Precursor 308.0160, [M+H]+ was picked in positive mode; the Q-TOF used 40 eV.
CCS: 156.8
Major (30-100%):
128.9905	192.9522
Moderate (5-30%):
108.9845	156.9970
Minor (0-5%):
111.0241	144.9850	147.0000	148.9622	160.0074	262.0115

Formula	C11H11ClFNO4S
Smiles	O=C(O)C1CCN(S(=O)(=O)c2cccc(Cl)c2F)C1
